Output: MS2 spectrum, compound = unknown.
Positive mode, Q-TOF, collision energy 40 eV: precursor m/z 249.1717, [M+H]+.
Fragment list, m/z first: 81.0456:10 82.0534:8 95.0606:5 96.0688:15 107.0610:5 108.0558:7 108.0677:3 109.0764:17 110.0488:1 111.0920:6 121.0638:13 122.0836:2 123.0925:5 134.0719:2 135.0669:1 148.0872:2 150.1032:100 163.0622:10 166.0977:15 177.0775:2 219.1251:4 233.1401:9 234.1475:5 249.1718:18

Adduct [M+H]+ -> M = 249.1717 - 1.0073 = 248.1644 Da
Candidate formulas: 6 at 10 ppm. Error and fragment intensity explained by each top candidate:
C10H21FN4O2 -1.7 ppm, 21%
C13H20N4O +2.9 ppm, 99%
C11H25N2O2P -3.8 ppm, 14%
C13H28S2 +4.8 ppm, 12%
Consensus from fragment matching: C13H20N4O (+2.9 ppm error, RDBE 6).
Main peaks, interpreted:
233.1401 C12H17N4O+, loss of CH4
163.0622 C7H7N4O+, loss of C6H14
109.0764 C6H9N2+, loss of C7H12N2O
96.0688 C5H8N2+, loss of C8H13N2O
81.0456 C4H5N2+, loss of C9H16N2O
Structural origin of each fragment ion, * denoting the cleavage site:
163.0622 *Cc1nccn1Cc1noc(*)n1
109.0764 *n1ccnc1CCC
Note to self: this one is CCCc1nccn1Cc1noc(C(C)(C)C)n1, C13H20N4O.
